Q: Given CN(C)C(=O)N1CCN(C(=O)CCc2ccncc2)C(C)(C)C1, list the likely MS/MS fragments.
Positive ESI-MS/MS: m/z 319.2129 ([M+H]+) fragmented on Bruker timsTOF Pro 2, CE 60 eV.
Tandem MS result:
{"mass": [106.0657, 72.0439, 80.0492, 98.0990, 99.0558, 79.0542, 115.0876, 121.0748, 87.0564, 141.1026, 134.0583, 221.0215], "rel": [1.00, 0.29, 0.19, 0.16, 0.15, 0.12, 0.10, 0.09, 0.08, 0.08, 0.05, 0.03]}
Ion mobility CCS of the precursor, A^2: 171.7
